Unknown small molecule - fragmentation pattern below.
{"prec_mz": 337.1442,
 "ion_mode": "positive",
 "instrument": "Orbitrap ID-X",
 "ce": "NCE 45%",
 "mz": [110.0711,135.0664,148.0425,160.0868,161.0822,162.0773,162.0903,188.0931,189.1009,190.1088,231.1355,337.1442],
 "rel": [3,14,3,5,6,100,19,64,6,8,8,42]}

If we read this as [M+H]+, the neutral should be 337.1442 - 1.0073 = 336.1369 Da.
formula_candidates=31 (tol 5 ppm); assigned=C14H20N6O2S; error=+0.2 ppm; rdbe=8
Top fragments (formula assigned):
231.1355 C11H15N6+, loss of C3H6O2S
190.1088 C9H12N5+, loss of C5H9NO2S
188.0931 C9H10N5+, loss of C5H11NO2S
162.0773 C7H8N5+, loss of C7H13NO2S
135.0664 C6H7N4+, loss of C8H14N2O2S
Annotated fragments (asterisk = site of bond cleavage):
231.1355 *N(C)CC1CN(c2ccc3nnc(C)n3n2)C1
190.1088 *C1CN(c2ccc3nnc(C)n3n2)C1
188.0931 *C1CN(c2ccc3nnc(C)n3n2)C1
135.0664 *c1ccc2nnc(C)n2n1
Identified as C1CC1S(=O)(=O)N(C)CC1CN(c2ccc3nnc(C)n3n2)C1 (molecular formula C14H20N6O2S).
